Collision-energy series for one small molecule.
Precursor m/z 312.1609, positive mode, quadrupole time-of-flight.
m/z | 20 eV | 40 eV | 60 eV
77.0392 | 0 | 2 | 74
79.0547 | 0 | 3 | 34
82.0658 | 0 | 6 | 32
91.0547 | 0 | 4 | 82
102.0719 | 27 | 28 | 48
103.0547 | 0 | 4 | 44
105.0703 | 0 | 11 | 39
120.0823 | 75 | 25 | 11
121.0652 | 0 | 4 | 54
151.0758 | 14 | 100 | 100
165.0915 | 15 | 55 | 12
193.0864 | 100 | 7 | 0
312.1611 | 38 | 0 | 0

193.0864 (C11H13O3+) rules the low-energy spectrum, and 151.0758 (C9H11O2+) rules the high-energy one.
Adduct	[M+H]+
Fragments	193.0864 C11H13O3+, 165.0915 C10H13O2+, 151.0758 C9H11O2+, 121.0652 C8H9O+, 120.0823 C5H11FNO+, 105.0703 C8H9+, 103.0547 C8H7+, 102.0719 C5H9FN+
Formula	C16H22FNO4
Name	3-(3,5-dimethoxyphenyl)-1-[(2S,4S)-4-fluoro-2-(hydroxymethyl)pyrrolidin-1-yl]propan-1-one
Smiles	COc1cc(CCC(=O)N2CC(F)CC2CO)cc(OC)c1
